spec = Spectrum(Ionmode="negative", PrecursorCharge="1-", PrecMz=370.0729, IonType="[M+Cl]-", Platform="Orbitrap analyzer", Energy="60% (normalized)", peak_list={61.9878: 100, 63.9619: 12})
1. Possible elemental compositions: C11H23F2NO4S2 (-0.5 ppm), C16H18ClN3O3 (-0.5 ppm), C9H18ClN9OS (-2.6 ppm), C10H21F3N3O2PS (-2.7 ppm); 32 CHNOPSFCl formulas within 5 ppm
2. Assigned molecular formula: C16H18ClN3O3
3. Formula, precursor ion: C16H18Cl2N3O3-
4. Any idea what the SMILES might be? O=C(Nc1cc(-c2cccc(Cl)c2)on1)NC1CCC(O)CC1
